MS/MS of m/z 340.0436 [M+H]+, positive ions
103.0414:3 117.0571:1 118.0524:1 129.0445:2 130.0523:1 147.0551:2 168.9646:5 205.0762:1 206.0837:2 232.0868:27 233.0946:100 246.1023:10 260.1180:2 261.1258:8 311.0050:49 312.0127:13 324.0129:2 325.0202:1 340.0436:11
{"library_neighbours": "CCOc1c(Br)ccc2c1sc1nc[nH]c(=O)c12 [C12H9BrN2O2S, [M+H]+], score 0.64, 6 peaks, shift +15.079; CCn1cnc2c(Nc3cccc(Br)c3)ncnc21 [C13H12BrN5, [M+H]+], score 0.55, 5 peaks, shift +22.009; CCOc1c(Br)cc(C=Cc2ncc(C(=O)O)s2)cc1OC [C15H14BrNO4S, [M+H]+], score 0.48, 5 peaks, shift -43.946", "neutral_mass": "339.0371", "formula": "C17H14BrN3", "fragments": "311.0050 C15H10BrN3+, 233.0946 C15H11N3+, 232.0868 C15H10N3+", "rdbe": "12", "smiles": "CCn1c2ccccc2n2cc(-c3ccc(Br)cc3)nc12", "instrument": "Orbitrap ID-X", "collision_energy": "60% (normalized)"}
